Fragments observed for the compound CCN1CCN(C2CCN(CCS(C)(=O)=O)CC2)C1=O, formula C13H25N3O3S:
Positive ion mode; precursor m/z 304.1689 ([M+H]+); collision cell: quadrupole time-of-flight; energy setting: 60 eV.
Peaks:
strong (>30%): 82.0660 [C5H8N+] 83.0734 [C5H9N+] 96.0814 [C6H10N+] 110.0972 [C7H12N+]
medium (5-30%): 68.0502 [C4H6N+] 78.9856 [CH3O2S+] 80.0505 [C5H6N+] 81.0583 [C5H7N+] 84.0811 [C5H10N+] 107.0166 [C3H7O2S+] 108.0814 [C7H10N+] 113.0716 [C5H9N2O+] 115.0874 [C5H11N2O+] 125.0712 [C6H9N2O+] 136.0432 [C4H10NO2S+] 153.1026 [C8H13N2O+] 167.1182 [C9H15N2O+]
weak (<5%): 69.0578 [C4H7N+] 79.0550 [C6H7+]
